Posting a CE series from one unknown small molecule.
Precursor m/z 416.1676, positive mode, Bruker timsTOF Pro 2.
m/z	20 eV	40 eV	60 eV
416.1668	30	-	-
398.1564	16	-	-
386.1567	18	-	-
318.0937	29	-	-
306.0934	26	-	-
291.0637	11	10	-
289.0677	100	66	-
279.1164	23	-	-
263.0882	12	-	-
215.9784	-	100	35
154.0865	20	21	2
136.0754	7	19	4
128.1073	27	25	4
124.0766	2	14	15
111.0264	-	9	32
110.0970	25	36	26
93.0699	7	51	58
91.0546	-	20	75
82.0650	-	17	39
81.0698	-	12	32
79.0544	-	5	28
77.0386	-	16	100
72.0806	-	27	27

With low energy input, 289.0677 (C11H17N2O3S2+) is the prominent product ion; with high energy input, 77.0386 (C6H5+) is.
{"adduct": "[M+H]+", "fragments": "398.1564 C18H28N3O3S2+, 386.1567 C17H28N3O3S2+, 318.0937 C12H20N3O3S2+, 306.0934 C11H20N3O3S2+, 289.0677 C11H17N2O3S2+, 279.1164 C14H19N2O2S+, 263.0882 C10H19N2O2S2+, 215.9784 C7H6NO3S2+", "formula": "C18H29N3O4S2", "smiles": "CCN(CC)S(=O)(=O)c1ccc(CCNC(=O)N2CCC3(CCO3)CC2)s1"}
